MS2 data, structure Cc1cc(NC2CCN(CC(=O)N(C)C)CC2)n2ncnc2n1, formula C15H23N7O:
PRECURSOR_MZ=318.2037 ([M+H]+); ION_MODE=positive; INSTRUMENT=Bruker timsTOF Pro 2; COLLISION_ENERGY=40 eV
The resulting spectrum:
MAJOR: 202.110 [C10H12N5+],96.082 [C6H10N+]
MODERATE: 149.083,150.079 [C6H8N5+],115.087 [C5H11N2O+],124.077 [C7H10NO+],169.134 [C9H17N2O+]
MINOR: 245.151 [C12H17N6+],217.120 [C10H13N6+],98.097 [C6H12N+]
Collision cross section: 176.7
